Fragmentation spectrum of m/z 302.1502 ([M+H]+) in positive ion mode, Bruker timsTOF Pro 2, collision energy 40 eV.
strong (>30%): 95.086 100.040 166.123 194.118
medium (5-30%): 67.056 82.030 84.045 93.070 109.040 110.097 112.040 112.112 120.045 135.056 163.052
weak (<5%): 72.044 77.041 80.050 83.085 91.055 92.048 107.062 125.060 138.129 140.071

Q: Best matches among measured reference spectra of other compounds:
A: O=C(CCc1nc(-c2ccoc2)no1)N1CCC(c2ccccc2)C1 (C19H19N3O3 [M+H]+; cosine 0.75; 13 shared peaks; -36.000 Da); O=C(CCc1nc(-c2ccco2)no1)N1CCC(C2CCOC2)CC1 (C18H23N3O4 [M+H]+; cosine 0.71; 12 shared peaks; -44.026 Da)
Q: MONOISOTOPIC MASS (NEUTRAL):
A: 301.1426
Q: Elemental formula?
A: C16H19N3O3
Q: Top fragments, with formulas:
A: 166.123 C10H16NO+, 112.112 C7H14N+, 95.086 C7H11+, 93.070 C7H9+, 84.045 C4H6NO+
Q: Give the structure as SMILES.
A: O=C(CCc1nc(-c2ccoc2)no1)N1CCC(C2CC2)C1
